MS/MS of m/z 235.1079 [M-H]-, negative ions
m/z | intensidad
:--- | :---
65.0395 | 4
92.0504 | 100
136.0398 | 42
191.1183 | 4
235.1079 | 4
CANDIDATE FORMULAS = C7H17ClN6O (-0.3 ppm), C12H19ClF2 (+3.6 ppm), C12H16N2O3 (-3.9 ppm); 5 CHNOPSFCl formulas within 5 ppm
FORMULA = C12H16N2O3
RDBE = 6
NAME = 3-[(tert-butylcarbamoyl)amino]benzoic acid
SMILES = CC(C)(C)NC(=O)Nc1cccc(C(=O)O)c1
INSTRUMENT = Orbitrap ID-X, MSn scans merged into one pseudo-MS2
COLLISION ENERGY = stepped or merged NCE 20/30/40/60
